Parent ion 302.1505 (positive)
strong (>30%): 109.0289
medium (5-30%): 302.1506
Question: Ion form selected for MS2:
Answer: [M+H]+
Question: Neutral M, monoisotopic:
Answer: 301.1426
Question: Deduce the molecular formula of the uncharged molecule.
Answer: C16H19N3O3
Question: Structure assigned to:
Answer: 5-[(3aR,6aR)-2-(4-methylfuran-3-carbonyl)-octahydrocyclopenta[c]pyrrol-3a-yl]-3-methyl-1,2,4-oxadiazole
Question: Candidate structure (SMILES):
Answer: Cc1noc(C23CCCC2CN(C(=O)c2cocc2C)C3)n1
Question: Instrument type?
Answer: Bruker timsTOF Pro 2
Question: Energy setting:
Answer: 20/40/60 eV combined
Question: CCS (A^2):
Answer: 166.2
